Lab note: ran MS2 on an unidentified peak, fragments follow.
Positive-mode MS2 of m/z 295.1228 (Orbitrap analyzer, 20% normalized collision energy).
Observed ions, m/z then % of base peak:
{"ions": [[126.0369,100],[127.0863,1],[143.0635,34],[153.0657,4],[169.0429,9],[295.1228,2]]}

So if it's [M+H]+, the molecule itself is 295.1228 - 1.0073 = 294.1155 Da.
Note: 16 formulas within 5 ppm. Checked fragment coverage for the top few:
C13H18N4O2S +1.6 ppm, 100%
C10H19FN4O3S -2.3 ppm, 100%
C11H23N2O3PS -4.0 ppm, 100%
C8H19ClN8S +4.5 ppm, 96%
Result: C13H18N4O2S (+1.6 ppm, RDBE 7). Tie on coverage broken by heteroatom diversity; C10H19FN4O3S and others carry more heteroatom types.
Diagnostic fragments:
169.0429 C7H9N2OS+, loss of C6H10N2O
153.0657 C7H9N2O2+, loss of C6H10N2S
143.0635 C6H11N2S+, loss of C7H8N2O2
126.0369 C6H8NS+, loss of C7H11N3O2
ID: CCc1onc(C)c1NC(=O)NC(C)c1ncc(C)s1  FORMULA: C13H18N4O2S
